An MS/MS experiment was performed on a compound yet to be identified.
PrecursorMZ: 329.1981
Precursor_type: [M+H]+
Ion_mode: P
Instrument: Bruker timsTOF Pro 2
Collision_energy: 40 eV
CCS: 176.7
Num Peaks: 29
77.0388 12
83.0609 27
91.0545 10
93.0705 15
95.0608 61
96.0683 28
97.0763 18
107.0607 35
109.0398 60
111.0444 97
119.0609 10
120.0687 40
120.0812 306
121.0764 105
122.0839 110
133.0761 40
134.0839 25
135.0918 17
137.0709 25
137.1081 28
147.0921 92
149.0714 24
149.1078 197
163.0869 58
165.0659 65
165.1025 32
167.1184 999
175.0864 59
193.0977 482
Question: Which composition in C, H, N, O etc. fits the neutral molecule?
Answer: C18H24N4O2
Question: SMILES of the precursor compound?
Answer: Cc1cc(C)c(CNC(=O)C2CCCOC2c2nccn2C)cn1
